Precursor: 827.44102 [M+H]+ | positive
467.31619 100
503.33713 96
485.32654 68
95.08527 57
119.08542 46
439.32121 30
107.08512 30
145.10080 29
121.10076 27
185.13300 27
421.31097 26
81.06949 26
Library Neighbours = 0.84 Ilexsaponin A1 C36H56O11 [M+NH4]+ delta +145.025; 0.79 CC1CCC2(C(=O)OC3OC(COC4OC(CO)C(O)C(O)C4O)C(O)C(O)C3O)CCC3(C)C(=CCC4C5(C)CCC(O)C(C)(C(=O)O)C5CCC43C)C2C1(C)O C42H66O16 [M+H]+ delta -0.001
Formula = C42H66O16
Class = Lipids and lipid-like molecules > Prenol lipids > Triterpenoids
Smiles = CC1(C)CCC2(C(=O)OC3OC(COC4OC(CO)C(O)C(O)C4O)C(O)C(O)C3O)CCC3(C)C(=CCC4C5(C)CCC(O)C(C)(C(=O)O)C5CCC43C)C2C1O
Instrument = Orbitrap ID-X, MSn scans merged into one pseudo-MS2
Collision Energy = merged NCE 15/20/40/60
